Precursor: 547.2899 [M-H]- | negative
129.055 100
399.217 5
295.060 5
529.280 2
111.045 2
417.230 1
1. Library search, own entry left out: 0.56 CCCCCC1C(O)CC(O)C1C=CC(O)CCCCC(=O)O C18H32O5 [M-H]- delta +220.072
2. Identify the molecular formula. C30H44O9
3. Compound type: Lipids and lipid-like molecules > Prenol lipids
4. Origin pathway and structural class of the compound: Terpenoids > Triterpenoids > Lanostane, Tirucallane and Euphane triterpenoids
5. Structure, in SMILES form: CC(CC(=O)CC(C)(O)C1CC(=O)C2(C)C3=C(C(=O)C(O)C12C)C1(C)CCC(O)C(C)(C)C1CC3O)C(=O)O
6. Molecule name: 20-Hydroxylganoderic acid G
7. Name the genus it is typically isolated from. Ganoderma
8. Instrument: Orbitrap ID-X
9. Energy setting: 30% (normalized)
